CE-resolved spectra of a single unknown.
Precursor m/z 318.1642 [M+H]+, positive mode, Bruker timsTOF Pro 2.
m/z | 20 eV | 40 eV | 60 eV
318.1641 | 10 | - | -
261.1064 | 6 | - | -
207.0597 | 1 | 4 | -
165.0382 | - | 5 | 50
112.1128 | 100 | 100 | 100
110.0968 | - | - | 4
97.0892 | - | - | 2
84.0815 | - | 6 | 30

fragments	112.1128 C7H14N+, 84.0815 C5H10N+
formula	C17H23N3OS
smiles	CCN(Cc1nnc(-c2cc3c(s2)CCCC3)o1)CC1CC1
